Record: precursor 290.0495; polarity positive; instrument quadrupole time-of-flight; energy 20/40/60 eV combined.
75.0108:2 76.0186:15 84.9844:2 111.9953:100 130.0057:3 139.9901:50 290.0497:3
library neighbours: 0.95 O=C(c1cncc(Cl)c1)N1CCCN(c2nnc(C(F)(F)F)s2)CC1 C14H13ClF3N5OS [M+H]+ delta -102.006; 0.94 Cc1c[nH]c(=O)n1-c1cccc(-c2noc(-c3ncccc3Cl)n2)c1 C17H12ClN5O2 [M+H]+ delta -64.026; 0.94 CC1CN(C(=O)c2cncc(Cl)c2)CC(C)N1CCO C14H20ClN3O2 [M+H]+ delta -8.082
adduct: [M+H]+
candidate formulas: C11H12FNO5S (+0.7 ppm), C14H9ClFN3O (+1.4 ppm), C9H18Cl2NO3P (+7.2 ppm), C7H14ClFN3O4P (+9.6 ppm); 47 CHNOPSFCl formulas within 10 ppm
formula: C14H9ClFN3O
fragments: 139.9901 C6H3ClNO+, 111.9953 C5H3ClN+, 76.0186 C5H2N+
smiles: CN(C(=O)c1ccc(Cl)cn1)c1ccc(F)cc1C#N
